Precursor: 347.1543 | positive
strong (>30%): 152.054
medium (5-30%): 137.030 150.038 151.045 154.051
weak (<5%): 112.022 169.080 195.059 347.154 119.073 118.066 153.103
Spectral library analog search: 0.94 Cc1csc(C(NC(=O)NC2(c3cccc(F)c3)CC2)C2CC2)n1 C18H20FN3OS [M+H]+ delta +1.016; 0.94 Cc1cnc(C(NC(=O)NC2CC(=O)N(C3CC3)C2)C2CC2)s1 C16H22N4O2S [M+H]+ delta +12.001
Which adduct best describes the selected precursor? [M+H]+
Formulas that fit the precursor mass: C17H22N4O2S (+2.0 ppm), C15H29Cl2FO3 (-2.2 ppm), C14H21ClF2N6 (-4.1 ppm); 69 CHNOPSFCl formulas within 10 ppm
Which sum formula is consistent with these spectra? C17H22N4O2S
Interpret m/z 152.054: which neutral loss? C9H13N3O2
Annotation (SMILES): CCOc1cc(CNC(=O)NC(c2nc(C)cs2)C2CC2)ccn1
Which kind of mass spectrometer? Bruker timsTOF Pro 2
CE: 20/40/60 eV combined
CCS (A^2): 183.0
